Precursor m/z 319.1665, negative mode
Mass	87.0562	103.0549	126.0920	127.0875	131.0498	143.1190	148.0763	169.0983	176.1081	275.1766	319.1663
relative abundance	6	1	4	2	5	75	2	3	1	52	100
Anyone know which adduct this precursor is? [M-H]-
Composition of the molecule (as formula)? C17H24N2O4
Structural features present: carboxylic acid, amide, benzene ring
Give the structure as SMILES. CC(NC(=O)CCc1ccccc1C(=O)O)C(=O)NC(C)(C)C
Instrument: Bruker timsTOF Pro 2
Collision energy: stepped 20/40/60 eV
CCS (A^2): 256.7
